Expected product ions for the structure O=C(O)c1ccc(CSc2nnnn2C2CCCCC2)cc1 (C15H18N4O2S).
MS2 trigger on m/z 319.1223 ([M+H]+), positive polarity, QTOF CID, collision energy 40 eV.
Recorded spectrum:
SMALL [<5%]: 77.0390
MEDIUM [5-30%]: 149.0059
LARGE [>30%]: 107.0497,135.0447
CCS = 176.4
